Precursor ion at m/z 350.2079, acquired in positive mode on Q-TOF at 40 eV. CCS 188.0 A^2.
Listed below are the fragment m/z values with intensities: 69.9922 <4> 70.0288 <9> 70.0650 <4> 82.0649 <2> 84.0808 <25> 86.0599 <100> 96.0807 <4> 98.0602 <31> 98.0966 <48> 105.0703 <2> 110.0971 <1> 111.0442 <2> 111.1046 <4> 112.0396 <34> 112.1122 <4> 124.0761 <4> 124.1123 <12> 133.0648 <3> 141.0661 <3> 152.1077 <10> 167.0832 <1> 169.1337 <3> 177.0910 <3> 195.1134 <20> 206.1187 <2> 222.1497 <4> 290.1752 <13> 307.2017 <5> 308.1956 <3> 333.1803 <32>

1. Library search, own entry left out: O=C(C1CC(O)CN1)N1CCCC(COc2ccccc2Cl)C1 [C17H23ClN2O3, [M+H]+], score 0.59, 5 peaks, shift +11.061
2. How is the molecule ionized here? [M+H]+
3. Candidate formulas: C18H27N3O4 (+1.3 ppm), C19H23N7 (-2.5 ppm), C16H32NO5P (-3.4 ppm), C12H28N7O3P (+4.3 ppm); 28 CHNOPSFCl formulas within 10 ppm
4. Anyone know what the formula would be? C18H27N3O4
5. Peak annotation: 333.1803 C18H25N2O4+, 112.0396 C5H6NO2+, 98.0966 C6H12N+, 98.0602 C5H8NO+, 86.0599 C4H8NO+
6. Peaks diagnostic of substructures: 84.0808 = tetrahydropyridinium (piperidine type)
7. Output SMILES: CCOc1ccccc1OC1CCN(CCCC(=O)NC(N)=O)CC1
